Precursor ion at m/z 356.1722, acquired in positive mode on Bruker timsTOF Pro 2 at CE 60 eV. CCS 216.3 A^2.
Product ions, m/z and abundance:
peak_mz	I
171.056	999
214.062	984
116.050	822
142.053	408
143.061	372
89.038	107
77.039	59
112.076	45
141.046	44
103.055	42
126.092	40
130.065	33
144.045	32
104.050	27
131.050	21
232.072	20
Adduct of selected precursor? [M+H]+
Which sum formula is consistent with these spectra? C18H21N5O3
Does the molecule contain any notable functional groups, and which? amide; tertiary amine; benzene ring; morpholine; pyrrolidine; pyrazole
Resolved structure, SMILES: CN1CCOC2CN(C(=O)c3cc(C(N)=O)n(-c4ccccc4)n3)CC21
Compound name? 3-[(4aS,7aR)-4-methyl-octahydropyrrolo[3,4-b][1,4]oxazine-6-carbonyl]-1-phenyl-1H-pyrazole-5-carboxamide
